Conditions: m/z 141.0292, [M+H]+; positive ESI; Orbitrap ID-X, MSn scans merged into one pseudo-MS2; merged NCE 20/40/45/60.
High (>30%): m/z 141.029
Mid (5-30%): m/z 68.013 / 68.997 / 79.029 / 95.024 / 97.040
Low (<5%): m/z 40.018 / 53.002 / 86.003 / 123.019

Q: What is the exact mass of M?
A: 140.0222
Q: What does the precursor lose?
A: CO2 (carbon dioxide) to 97.040, CH2O2 (formic acid (or H2O + CO)) to 95.024
Q: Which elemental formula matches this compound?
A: C5H4N2O3
Q: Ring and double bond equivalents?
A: 5
Q: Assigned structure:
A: O=C(O)c1c[nH]ncc1=O
